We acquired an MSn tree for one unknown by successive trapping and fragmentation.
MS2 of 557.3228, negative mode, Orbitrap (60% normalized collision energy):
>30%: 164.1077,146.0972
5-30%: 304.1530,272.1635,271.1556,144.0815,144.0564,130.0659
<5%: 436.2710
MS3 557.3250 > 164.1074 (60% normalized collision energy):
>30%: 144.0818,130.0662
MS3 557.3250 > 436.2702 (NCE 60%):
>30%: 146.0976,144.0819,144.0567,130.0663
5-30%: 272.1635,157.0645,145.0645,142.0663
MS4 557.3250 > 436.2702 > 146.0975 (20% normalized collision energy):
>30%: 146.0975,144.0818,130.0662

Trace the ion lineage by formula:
C32H41N6O3- -(C22H27N5O2)-> C10H14NO-
C32H41N6O3- -(C7H7NO)-> C25H34N5O2- -(C15H22N4O2)-> C10H12N-
ADDUCT: [M-H]-
FORMULA: C32H42N6O3
SMILES: Cc1ccc(CCCO)c(NCc2ccc3nc(NCCCN4CCOCC4)n(Cc4nc(C)ccc4O)c3c2)c1
